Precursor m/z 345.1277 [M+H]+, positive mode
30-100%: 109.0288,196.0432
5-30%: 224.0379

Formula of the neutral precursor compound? C18H20N2O3S. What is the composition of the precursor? C18H21N2O3S+. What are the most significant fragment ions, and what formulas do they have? 224.0379 C10H10NO3S+; 196.0432 C9H10NO2S+; 109.0288 C6H5O2+. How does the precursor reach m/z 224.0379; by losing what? C8H11N. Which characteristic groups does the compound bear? amide; thioether; benzene ring; furan. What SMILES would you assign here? o1ccc(C)c1C(=O)N1CSCC1C(=O)Nc1cccc(C)c1C. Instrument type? Bruker timsTOF Pro 2. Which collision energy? 20/40/60 eV combined. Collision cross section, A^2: 259.3.
